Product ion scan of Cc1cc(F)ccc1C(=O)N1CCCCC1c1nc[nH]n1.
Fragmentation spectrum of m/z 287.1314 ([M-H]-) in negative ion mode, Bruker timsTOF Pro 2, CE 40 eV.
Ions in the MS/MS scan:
152.052	29	C8H7FNO-
134.072	100	C7H8N3-
132.056	6	C7H6N3-
122.072	5	C6H8N3-
118.041	39	C6H4N3-
109.046	12	C7H6F-
107.049	10
81.034	10	C5H5O-
CCS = 166.4
